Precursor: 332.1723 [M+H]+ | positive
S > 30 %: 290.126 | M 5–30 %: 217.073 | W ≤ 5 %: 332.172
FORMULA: C16H21N5O3
PRECURSOR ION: C16H22N5O3+
FRAGMENTS: 290.126 C13H16N5O3+; 217.073 C10H9N4O2+
SMILES: CC(C)Oc1ccc(C(=O)Nc2cnn(CC(=O)N(C)C)c2)cn1
INSTRUMENT: Bruker timsTOF Pro 2
COLLISION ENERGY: 20 eV
CCS: 192.4
